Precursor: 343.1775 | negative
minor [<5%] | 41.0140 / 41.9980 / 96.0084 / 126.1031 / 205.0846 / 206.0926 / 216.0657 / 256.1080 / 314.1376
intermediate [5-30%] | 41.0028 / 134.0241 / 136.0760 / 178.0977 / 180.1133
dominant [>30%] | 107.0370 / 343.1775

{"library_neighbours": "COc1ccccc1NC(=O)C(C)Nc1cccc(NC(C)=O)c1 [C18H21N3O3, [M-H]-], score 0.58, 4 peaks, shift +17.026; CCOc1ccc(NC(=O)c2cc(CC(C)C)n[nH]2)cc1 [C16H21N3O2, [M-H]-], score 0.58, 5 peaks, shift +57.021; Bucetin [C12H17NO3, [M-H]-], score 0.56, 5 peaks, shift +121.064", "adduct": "[M-H]-", "candidate_formulas": "C18H24N4O3 (-0.2 ppm), C14H29FO8 (+0.4 ppm), C10H28N6O5S (+1.7 ppm), C15H25FN4O4 (-3.5 ppm); 24 CHNOPSFCl formulas within 5 ppm", "formula": "C18H24N4O3", "rdbe": "9", "groups": "amide; lactam; guanidine; benzene ring; piperidine", "smiles": "CCOc1ccc(NC(=O)C2CC(=O)NC(N3CCCCC3)=N2)cc1", "name": "N-(4-ethoxyphenyl)-6-oxo-2-(1-piperidinyl)-3,4,5,6-tetrahydro-4-pyrimidinecarboxamide", "instrument": "Orbitrap ID-X", "collision_energy": "NCE 20/45/60 merged"}
